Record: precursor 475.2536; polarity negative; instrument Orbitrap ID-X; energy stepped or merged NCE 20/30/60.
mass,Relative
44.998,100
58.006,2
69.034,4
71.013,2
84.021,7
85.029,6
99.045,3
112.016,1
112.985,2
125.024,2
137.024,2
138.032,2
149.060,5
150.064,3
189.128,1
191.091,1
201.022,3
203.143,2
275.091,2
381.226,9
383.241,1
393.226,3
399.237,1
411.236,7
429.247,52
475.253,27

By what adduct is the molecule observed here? [M+HCOO]-
Formulas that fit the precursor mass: C23H39FO4S (+0.2 ppm), C21H41F3OS2 (+0.7 ppm), C22H38O8 (-3.0 ppm), C17H35N8O3P (-3.7 ppm), C20H38ClF3N2O2 (-4.6 ppm); 37 CHNOPSFCl formulas within 5 ppm
Elemental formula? C22H38O8
Give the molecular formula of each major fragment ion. 429.247 C22H37O8-; 411.236 C22H35O7-; 381.226 C21H33O6-; 84.021 C4H4O2-; 44.998 CHO2-
Compound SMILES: COC1OC(OC)C(O)(CCC2(C)C(C)CCC3(C)C2CC(O)C(O)C32CO2)C1O
